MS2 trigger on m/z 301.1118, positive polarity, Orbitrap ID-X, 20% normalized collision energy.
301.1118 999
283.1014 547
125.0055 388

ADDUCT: [M+H]+
CANDIDATE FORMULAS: C15H16N4OS (+0.1 ppm), C14H18ClFN2O2 (+1.5 ppm), C10H19F2N2O4P (-1.8 ppm); 19 CHNOPSFCl formulas within 5 ppm
FORMULA: C15H16N4OS
SMILES: Cc1ccsc1C(=O)Nc1cccn2nc(C(C)C)nc12
NAME: 3-METHYL-N-[2-(PROPAN-2-YL)-[1,2,4]TRIAZOLO[1,5-A]PYRIDIN-8-YL]THIOPHENE-2-CARBOXAMIDE
